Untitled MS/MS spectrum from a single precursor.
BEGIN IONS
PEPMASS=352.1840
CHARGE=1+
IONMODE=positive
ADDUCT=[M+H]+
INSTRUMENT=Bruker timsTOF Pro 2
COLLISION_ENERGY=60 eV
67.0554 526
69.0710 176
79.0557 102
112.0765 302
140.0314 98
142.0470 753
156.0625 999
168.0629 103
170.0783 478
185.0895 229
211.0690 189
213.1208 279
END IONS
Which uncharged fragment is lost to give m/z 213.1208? C7H9NO2
Formula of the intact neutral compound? C18H23F2N3O2
Ring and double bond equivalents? 8
Which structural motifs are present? amide, aniline nitrogen, benzene ring, aryl fluoride
Molecular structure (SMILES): NC(=O)C1CCC(C(=O)N2CCCN(c3cccc(F)c3F)CC2)C1
